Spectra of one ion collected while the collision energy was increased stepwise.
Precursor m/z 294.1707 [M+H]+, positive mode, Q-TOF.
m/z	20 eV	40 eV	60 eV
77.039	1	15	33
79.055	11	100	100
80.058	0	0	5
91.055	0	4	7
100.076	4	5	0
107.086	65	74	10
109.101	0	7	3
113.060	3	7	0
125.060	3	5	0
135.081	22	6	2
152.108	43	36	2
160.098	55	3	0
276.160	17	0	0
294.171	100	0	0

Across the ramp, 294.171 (C16H24NO4+) is the base peak at the low end and 79.055 (C6H7+) at the high end.
Formula: C16H23NO4
Smiles: C1CC(CC(=O)O)(NC(=O)C2CC3C=CC2CC3)CCO1
